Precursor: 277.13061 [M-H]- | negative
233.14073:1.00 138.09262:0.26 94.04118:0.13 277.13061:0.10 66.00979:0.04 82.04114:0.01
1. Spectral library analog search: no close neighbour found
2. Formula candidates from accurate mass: C13H18N4O3 (0.0 ppm), C11H20F2N4S (+0.8 ppm), C13H26O2S2 (+1.7 ppm), C8H19ClN8O (+3.1 ppm), C10H19FN4O4 (-4.1 ppm); 7 CHNOPSFCl formulas within 5 ppm
3. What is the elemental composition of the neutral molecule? C13H18N4O3
4. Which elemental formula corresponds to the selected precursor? C13H17N4O3-
5. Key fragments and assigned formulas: 233.14073 C12H17N4O-; 138.09262 C8H12NO-; 94.04118 C4H4N3-; 66.00979 C2N3-
6. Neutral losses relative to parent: CO2 (carbon dioxide) to 233.14073
7. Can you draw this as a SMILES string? Cn1ncc(CNC(=O)C2(C(=O)O)CC3(CCC3)C2)n1
8. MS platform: Orbitrap ID-X
9. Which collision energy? NCE 15
